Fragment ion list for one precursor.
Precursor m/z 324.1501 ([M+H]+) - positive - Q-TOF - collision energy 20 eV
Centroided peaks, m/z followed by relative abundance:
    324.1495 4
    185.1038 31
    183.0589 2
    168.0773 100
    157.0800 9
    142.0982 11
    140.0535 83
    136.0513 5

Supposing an [M+H]+ ion, M works out to 324.1501 - 1.0073 = 323.1428 Da.
Got 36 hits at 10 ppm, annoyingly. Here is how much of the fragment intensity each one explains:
C14H21N5O2S +3.8 ppm, 100%
C16H19F2N3O2 -5.3 ppm, 100%
C9H22ClN9S +6.4 ppm, 100%
Candidates C14H21N5O2S and C16H19F2N3O2 explain the spectrum equally; C14H21N5O2S is correct (+3.8 ppm, RDBE 7).
Candidate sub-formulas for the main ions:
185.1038 C7H13N4O2+, loss of C7H9NS
168.0773 C7H10N3O2+, loss of C7H12N2S
157.0800 C7H13N2S+, loss of C7H9N3O2
142.0982 C6H12N3O+, loss of C8H10N2OS
140.0535 C7H10NS+, loss of C7H12N4O2
Fragments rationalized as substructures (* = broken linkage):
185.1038 *NC(=O)Nc1ccn(CCOC)n1
168.0773 *C(=O)Nc1ccn(CCOC)n1
157.0800 *NC(C)(C)c1nc(C)cs1
142.0982 *Nc1ccn(CCOC)n1
Formula C14H21N5O2S - structure c1cn(CCOC)nc1NC(=O)NC(C)(C)c1nc(C)cs1.
